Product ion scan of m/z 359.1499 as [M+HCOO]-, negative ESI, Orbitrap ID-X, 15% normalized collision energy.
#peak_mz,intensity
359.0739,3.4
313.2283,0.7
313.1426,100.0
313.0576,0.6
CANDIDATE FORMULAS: C19H22O4 (-0.4 ppm), C13H28Cl2N2O2 (-3.5 ppm), C16H23FO5 (-4.0 ppm); 19 CHNOPSFCl formulas within 5 ppm
FORMULA: C19H22O4
CLASS: Lignans, neolignans and related compounds > Aryltetralin lignans
GROUPS: phenol; methoxy; benzene ring
SMILES: COc1cc2c(cc1O)C(c1ccc(O)c(O)c1)C(C)C(C)C2
NAME: (+)-(7'S,8S,8'S)-3',4,4'-trihydroxy-5-methoxy-2,7'-cyclolignan
REPORTED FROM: Machilus robusta
